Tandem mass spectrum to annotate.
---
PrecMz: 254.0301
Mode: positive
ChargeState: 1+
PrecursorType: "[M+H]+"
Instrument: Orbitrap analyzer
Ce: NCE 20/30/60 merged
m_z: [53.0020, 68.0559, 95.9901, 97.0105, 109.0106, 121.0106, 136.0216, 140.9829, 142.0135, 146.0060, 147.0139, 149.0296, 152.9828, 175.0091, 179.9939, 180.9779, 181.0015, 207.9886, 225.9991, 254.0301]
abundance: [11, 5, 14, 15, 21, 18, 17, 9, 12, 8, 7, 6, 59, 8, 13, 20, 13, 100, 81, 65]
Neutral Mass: 253.0231
Precursor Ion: C11H12NO2S2+
Fragments: 225.9991 C9H8NO2S2+; 207.9886 C9H6NOS2+; 180.9779 C8H5OS2+; 121.0106 C7H5S+; 109.0106 C6H5S+
Neutral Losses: C2H4 (ethylene) to 225.9991, C2H6O (ethanol) to 207.9886
Formula: C11H11NO2S2
Groups: ester, aniline nitrogen, thiophene
Smiles: CCOC(=O)c1c(-c2cccs2)csc1N
